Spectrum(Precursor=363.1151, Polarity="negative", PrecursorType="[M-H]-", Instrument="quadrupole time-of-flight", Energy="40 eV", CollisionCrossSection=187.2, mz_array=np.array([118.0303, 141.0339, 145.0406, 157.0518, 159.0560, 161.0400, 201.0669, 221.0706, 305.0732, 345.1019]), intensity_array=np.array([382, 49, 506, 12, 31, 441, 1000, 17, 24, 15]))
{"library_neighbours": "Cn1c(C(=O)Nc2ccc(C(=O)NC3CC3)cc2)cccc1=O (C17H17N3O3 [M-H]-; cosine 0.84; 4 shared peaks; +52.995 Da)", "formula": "C21H17FN2O3", "precursor_ion": "C21H16FN2O3-", "fragments": "201.0669 C11H9N2O2-, 145.0406 C8H5N2O-, 118.0303 C7H4NO-", "groups": "amide, benzene ring, furan, aryl fluoride", "smiles": "O=C(Nc1ccccc1C(=O)NC1CC1)c1ccc(-c2ccc(F)cc2)o1"}
